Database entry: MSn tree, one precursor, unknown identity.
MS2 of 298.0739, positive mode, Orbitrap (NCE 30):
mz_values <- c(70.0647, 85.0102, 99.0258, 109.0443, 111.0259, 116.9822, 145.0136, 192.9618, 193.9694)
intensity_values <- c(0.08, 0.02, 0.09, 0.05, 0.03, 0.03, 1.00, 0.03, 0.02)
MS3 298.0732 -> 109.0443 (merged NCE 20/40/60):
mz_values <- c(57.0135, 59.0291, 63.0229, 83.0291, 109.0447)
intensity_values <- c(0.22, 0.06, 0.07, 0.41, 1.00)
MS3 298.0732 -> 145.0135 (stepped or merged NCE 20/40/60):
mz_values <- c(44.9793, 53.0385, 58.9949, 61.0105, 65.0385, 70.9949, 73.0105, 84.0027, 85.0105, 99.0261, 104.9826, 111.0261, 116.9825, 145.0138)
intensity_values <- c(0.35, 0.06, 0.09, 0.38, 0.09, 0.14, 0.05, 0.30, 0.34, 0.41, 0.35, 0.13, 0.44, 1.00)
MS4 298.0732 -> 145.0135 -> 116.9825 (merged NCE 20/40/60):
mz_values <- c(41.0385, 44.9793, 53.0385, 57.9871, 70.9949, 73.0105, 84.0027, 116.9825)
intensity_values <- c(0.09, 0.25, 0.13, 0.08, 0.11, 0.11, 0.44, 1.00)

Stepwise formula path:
C14H17FNOS2+ -(C7H11NOS2)-> C7H6F+
C14H17FNOS2+ -(C8H8FNO)-> C6H9S2+ -(C2H4)-> C4H5S2+
Q: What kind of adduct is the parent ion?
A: [M+H-H2O]+
Q: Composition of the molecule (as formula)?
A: C14H18FNO2S2
Q: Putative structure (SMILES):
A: O=C(Cc1ccc(F)cc1)NCC1(O)CSCCSC1
